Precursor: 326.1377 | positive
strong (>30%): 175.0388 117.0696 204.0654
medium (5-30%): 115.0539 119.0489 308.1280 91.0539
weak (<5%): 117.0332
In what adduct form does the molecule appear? [M+H]+
MolecularFormula: C19H19NO4
Structure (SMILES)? c1ccc(C(O)CCNC(=O)c2cc3cccc(OC)c3o2)cc1
MS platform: Orbitrap ID-X
Collision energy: stepped or merged NCE 20/30/60
